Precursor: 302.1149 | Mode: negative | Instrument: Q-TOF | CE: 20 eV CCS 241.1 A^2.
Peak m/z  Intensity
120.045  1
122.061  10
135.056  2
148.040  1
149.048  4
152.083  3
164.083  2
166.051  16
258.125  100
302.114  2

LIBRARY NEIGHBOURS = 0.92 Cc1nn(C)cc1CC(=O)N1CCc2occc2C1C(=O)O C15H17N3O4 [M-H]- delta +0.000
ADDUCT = [M-H]-
CANDIDATE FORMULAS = C15H17N3O4 (+0.9 ppm), C8H23ClN5O3P (-1.7 ppm), C18H16F3N (-4.3 ppm); 37 CHNOPSFCl formulas within 10 ppm
FORMULA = C15H17N3O4
GROUPS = carboxylic acid, amide, furan, pyrazole
SMILES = CCn1cc(CC(=O)N2CCc3occc3C2C(=O)O)cn1
